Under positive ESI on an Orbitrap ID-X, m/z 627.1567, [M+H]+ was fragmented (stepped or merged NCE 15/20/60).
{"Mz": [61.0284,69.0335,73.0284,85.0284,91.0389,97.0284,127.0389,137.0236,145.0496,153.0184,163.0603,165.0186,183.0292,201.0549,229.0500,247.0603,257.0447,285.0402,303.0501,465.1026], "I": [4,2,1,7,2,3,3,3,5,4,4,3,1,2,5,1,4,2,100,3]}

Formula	C27H30O17
Diagnostic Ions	153.0184 = flavonoid A-ring RDA ion (1,3A+)
Class	Flavonoid glycosides
Np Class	Shikimates and Phenylpropanoids; Flavonoids; Flavonols
Smiles	O=c1c(OC2OC(CO)C(OC3OC(CO)C(O)C(O)C3O)C(O)C2O)c(-c2ccc(O)c(O)c2)oc2cc(O)cc(O)c12
Reported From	Prunus persica, Prunus dulcis, among others
